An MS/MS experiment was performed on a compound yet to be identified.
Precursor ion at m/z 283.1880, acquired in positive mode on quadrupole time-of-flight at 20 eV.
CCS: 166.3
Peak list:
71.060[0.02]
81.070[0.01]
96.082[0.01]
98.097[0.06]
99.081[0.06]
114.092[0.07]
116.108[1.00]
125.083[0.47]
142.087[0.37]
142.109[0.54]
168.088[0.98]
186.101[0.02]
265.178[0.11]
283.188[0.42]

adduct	[M+H]+
neutral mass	282.1804
precursor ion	C12H23N6O2+
fragments	168.088 C6H10N5O+, 142.109 C5H12N5+, 142.087 C7H12NO2+, 125.083 C5H9N4+, 116.108 C6H14NO+
formula	C12H22N6O2
rdbe	5
groups	alcohol, aniline nitrogen, urea, pyrrolidine
smiles	C(O)C1(C)CCCN1C(=O)NCc1nnc(N(C)C)[nH]1
